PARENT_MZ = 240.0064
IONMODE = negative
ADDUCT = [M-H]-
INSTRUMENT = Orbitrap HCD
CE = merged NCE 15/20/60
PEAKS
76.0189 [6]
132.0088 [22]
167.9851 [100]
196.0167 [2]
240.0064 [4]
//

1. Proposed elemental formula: C10H8ClNO4
2. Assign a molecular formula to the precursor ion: C10H7ClNO4-
3. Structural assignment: O=C(O)CCn1c(=O)oc2cc(Cl)ccc21
